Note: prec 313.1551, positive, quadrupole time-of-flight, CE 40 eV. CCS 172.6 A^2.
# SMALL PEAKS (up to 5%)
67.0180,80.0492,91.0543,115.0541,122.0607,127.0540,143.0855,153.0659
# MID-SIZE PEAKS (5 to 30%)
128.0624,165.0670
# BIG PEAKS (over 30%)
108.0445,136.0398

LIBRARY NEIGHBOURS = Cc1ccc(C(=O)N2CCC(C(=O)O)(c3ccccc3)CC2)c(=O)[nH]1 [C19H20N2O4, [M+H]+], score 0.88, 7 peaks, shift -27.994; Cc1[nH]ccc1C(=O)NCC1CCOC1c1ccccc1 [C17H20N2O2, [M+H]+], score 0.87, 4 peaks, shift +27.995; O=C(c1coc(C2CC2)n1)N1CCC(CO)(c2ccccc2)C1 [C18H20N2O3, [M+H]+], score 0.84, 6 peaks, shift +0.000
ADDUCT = [M+H]+
NEUTRAL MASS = 312.1474
CANDIDATE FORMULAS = C18H20N2O3 (+1.4 ppm), C12H21N6O2P (+4.7 ppm), C13H29ClN2S2 (+5.6 ppm), C9H25N6O2PS (-6.1 ppm), C16H19F3N2O (+9.2 ppm); 37 CHNOPSFCl formulas within 10 ppm
FORMULA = C18H20N2O3
PRECURSOR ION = C18H21N2O3+
FRAGMENTS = 165.0670 C8H9N2O2+; 153.0659 C7H9N2O2+; 143.0855 C11H11+; 136.0398 C7H6NO2+; 128.0624 C10H8+; 108.0445 C6H6NO+; 91.0543 C7H7+; 80.0492 C5H6N+
NAME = 2-hydroxy-6-methyl-N-{[(2R,3S)-2-phenyloxolan-3-yl]methyl}pyridine-4-carboxamide
SMILES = n1c(C)cc(C(=O)NCC2CCOC2c2ccccc2)cc1O
